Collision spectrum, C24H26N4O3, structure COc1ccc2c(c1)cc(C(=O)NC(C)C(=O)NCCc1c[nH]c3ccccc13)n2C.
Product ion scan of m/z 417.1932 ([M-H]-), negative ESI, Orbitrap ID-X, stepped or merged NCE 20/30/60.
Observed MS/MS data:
41.9979=16 (CNO-)|85.0398=2 (C3H5N2O-)|113.0347=100 (C4H5N2O2-)|144.0442=6|147.0313=3|159.0916=6 (C10H11N2-)|160.0755=5|256.1076=7 (C14H14N3O2-)|274.1185=12 (C14H16N3O3-)|417.1916=33 (C24H25N4O3-)
